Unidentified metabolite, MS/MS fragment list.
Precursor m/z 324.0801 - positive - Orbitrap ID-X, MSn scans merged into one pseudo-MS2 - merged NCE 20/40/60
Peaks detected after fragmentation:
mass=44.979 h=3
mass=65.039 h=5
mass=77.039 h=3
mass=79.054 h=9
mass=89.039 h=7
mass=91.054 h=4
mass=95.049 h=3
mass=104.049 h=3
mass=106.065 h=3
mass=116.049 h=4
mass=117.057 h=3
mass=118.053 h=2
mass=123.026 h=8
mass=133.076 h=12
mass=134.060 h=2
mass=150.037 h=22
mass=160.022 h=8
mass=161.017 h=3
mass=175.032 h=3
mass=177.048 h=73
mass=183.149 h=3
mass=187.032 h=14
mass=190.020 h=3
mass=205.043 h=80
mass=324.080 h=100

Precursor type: [M+H]+
What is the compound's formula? C17H13N3O2S
Which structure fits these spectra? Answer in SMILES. O=c1c2sc3nc(C)cc(C)c3c2[nH]c(=O)n1-c1ccccc1
So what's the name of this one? 7,9-dimethyl-3-phenylpyrido[3',2':4,5]thieno[3,2-d]pyrimidine-2,4(1H,3H)-dione
